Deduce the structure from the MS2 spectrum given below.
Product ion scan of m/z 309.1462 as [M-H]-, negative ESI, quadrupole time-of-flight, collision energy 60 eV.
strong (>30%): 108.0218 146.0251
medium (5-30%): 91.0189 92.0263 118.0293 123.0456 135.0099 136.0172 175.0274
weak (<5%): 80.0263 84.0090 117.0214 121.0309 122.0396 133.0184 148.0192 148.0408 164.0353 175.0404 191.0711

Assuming [M-H]-, subtracting the adduct gives 309.1462 + 1.0073 = 310.1535 Da for the neutral.
Within 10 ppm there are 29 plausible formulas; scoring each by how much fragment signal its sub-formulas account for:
C15H22N2O5 +1.9 ppm, 99%
C13H19FN6O2 -6.0 ppm, 90%
C14H23N4O2P -7.7 ppm, 93%
Final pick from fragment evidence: C15H22N2O5, at +1.9 ppm, RDBE 6.
Fragments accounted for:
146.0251 C8H4NO2-, loss of C7H17NO3
123.0456 C7H7O2-, loss of C8H14N2O3
118.0293 C7H4NO-, loss of C8H17NO4
92.0263 C6H4O-, loss of C9H17N2O4
91.0189 C6H3O-, loss of C9H18N2O4
Compound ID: 2-hydroxy-3-{[4-methoxy-2-(2-methylpropoxy)phenyl]formamido}propanamide; molecular formula C15H22N2O5; SMILES OC(CNC(=O)c1ccc(OC)cc1OCC(C)C)C(N)=O
